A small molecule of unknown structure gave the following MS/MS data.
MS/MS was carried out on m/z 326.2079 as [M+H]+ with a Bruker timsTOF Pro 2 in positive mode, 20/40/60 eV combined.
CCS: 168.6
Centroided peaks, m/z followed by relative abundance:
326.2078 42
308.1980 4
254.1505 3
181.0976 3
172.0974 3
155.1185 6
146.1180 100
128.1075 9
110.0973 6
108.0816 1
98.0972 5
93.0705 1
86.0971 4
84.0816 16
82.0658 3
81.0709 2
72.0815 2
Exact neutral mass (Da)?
325.2002
What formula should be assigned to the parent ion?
C16H28N3O4+
Which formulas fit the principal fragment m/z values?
146.1180 C7H16NO2+; 128.1075 C7H14NO+; 84.0816 C5H10N+
m/z 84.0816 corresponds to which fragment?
C5H10N+
Proposed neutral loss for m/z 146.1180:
C9H12N2O2
What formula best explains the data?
C16H27N3O4
Rings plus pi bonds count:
5
Moieties:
alcohol; urea; morpholine
Which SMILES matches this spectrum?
Cc1noc(C)c1CCCNC(=O)N1CC(CO)OC(C)(C)C1
Best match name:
N-[3-(3,5-dimethyl-1,2-oxazol-4-yl)propyl]-6-(hydroxymethyl)-2,2-dimethylmorpholine-4-carboxamide
